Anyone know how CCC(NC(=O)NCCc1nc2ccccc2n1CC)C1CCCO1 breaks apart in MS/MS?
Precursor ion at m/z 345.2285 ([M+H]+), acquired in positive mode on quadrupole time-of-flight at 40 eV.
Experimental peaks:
132.0690 [6][C8H8N2+] 145.0771 [3][C9H9N2+] 160.1005 [7][C10H12N2+] 161.1078 [7][C10H13N2+] 173.1083 [16][C11H13N2+] 188.0828 [4][C10H10N3O+] 190.1348 [4][C11H16N3+] 216.1138 [100][C12H14N3O+]
